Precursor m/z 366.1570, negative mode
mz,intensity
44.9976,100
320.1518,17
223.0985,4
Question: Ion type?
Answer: [M+HCOO]-
Question: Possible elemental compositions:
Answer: C10H20F5N5O (0.0 ppm), C18H19N5O (-0.5 ppm), C10H21ClFN9 (-1.4 ppm), C10H23N7O3S (+1.5 ppm), C15H20FN5O2 (-4.1 ppm); 13 CHNOPSFCl formulas within 5 ppm
Question: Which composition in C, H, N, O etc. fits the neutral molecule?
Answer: C18H19N5O
Question: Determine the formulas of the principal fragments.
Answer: 320.1518 C18H18N5O-; 223.0985 C13H11N4-
Question: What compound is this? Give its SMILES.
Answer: O=C(NCc1ccc(-n2cnc3ccccc32)nc1)NC1CCC1
Question: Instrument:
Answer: Orbitrap ID-X
Question: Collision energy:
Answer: NCE 20
